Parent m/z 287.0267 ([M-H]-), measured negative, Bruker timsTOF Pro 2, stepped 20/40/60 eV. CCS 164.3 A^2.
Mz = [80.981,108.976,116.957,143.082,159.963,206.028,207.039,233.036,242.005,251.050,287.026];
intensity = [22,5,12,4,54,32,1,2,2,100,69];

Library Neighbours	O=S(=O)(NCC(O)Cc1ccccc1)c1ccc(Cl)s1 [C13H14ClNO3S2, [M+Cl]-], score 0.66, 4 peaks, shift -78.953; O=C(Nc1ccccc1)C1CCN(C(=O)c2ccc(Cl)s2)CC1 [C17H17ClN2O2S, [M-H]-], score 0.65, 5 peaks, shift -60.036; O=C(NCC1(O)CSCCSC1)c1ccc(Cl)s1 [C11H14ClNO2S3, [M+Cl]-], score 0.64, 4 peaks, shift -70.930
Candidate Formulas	C11H13ClN2O3S (+1.5 ppm), C17H5FN2O2 (+1.6 ppm), C11H16Cl2F2S (+7.6 ppm), C7H17N2O4PS2 (-9.6 ppm), C10H10FN2O5P (+9.9 ppm); 58 CHNOPSFCl formulas within 10 ppm
Formula	C11H13ClN2O3S
Name	1-(5-chlorothiophene-2-carbonyl)-4-hydroxypiperidine-4-carboxamide
Smiles	NC(=O)C1(O)CCN(C(=O)c2ccc(Cl)s2)CC1
